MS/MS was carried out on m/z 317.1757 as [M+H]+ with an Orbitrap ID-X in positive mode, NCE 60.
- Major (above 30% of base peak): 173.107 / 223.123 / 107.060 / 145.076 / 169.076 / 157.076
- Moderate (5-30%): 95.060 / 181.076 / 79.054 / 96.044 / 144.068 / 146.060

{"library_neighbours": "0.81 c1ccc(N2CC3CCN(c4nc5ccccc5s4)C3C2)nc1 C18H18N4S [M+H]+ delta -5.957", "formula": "C20H20N4", "rdbe": "13", "groups": "benzene ring, pyridine, pyrrolidine", "smiles": "c1ccc(N2CC3CCN(c4nccc5ccccc45)C3C2)nc1"}
